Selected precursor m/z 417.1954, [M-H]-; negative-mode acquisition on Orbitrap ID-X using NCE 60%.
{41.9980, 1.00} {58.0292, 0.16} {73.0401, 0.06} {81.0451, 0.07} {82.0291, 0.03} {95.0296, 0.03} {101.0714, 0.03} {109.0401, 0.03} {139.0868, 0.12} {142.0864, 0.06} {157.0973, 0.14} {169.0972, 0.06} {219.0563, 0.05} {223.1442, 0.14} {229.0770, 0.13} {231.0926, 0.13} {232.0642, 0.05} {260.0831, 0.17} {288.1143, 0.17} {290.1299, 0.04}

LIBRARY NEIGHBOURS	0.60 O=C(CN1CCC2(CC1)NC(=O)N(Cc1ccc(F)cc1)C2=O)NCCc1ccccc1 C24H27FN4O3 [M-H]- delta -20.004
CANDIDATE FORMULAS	C17H35FO8S (-2.4 ppm), C21H27FN4O4 (+2.5 ppm), C14H30N10OS2 (-4.5 ppm); 59 CHNOPSFCl formulas within 5 ppm
FORMULA	C21H27FN4O4
FRAGMENTS	223.1442 C12H19N2O2-, 169.0972 C8H13N2O2-, 157.0973 C7H13N2O2-, 139.0868 C7H11N2O-, 81.0451 C4H5N2-, 73.0401 C2H5N2O-, 58.0292 C2H4NO-, 41.9980 CNO-
SMILES	Fc1ccc(CN2C(=O)NC3(CCN(CC(=O)NCC4CCCO4)CC3)C2=O)cc1
